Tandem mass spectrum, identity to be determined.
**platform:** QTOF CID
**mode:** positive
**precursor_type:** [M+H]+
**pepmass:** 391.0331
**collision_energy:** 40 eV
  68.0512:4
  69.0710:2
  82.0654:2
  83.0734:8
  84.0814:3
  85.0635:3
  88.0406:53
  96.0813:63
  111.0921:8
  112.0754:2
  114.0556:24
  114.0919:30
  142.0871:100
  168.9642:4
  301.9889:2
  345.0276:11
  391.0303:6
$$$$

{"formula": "C14H19BrN2O4S", "smiles": "Cc1cc(Br)cc(S(=O)(=O)NC2CCN(CC(=O)O)CC2)c1"}
